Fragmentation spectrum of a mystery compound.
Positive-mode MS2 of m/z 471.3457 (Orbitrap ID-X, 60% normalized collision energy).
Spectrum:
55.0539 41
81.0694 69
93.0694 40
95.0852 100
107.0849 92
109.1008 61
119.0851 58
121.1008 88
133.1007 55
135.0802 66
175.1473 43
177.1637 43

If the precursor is [M+H]+, then M = 471.3457 - 1.0073 = 470.3384 Da.
25 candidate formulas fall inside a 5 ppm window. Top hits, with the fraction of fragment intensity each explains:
C30H46O4 -2.5 ppm, 100%
C28H45F3O2 +2.7 ppm, 100%
C26H42N6O2 +3.2 ppm, 100%
C27H47FO5 -5.0 ppm, 100%
Equal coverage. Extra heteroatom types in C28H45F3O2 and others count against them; C30H46O4 stands (-2.5 ppm, RDBE 8).
Breaking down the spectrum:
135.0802 C9H11O+, loss of C21H36O3
121.1008 C9H13+, loss of C21H34O4
107.0849 C8H11+, loss of C22H36O4
95.0852 C7H11+, loss of C23H36O4
81.0694 C6H9+, loss of C24H38O4
Identify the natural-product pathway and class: Terpenoids > Triterpenoids
The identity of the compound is CC1(C(=O)O)CCC2(C)CCC3(C)C(=CC(=O)C4C5(C)CCC(O)C(C)(C)C5CCC43C)C2C1, formula C30H46O4.
Stereo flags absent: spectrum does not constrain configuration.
